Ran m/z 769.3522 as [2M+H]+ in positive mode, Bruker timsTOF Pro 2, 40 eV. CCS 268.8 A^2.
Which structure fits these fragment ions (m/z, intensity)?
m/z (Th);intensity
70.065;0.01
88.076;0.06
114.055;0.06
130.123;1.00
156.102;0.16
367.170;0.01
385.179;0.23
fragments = 385.179 C18H29N2O5S+, 156.102 C8H14NO2+, 130.123 C7H16NO+
formula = C18H28N2O5S
rdbe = 6
groups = sulfone, methoxy, urea, benzene ring
smiles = O(C)CCS(=O)(=O)c1ccc(CNC(=O)N2CCC(C)OC(C)C2)cc1
name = rac-(2R,7S)-N-{[4-(2-methoxyethanesulfonyl)phenyl]methyl}-2,7-dimethyl-1,4-oxazepane-4-carboxamide
